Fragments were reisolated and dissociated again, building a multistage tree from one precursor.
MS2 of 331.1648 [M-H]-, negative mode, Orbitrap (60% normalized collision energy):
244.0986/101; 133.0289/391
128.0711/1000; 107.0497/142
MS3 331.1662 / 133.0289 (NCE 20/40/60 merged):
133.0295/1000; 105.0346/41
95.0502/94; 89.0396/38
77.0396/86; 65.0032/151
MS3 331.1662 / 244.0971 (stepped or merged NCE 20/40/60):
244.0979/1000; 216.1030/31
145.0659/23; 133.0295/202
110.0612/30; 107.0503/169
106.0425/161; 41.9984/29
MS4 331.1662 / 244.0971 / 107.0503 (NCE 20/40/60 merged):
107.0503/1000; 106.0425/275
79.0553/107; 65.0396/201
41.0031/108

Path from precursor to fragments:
C18H23N2O4-, minus C10H18N2O2 gives C8H5O2-
C18H23N2O4-, minus C4H9NO gives C14H14NO3-, minus C7H7NO2 gives C7H7O-
{"formula": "C18H24N2O4", "smiles": "O=C(Cc1cccc(O)c1)N1CCC(C(=O)N2CCOCC2)CC1"}
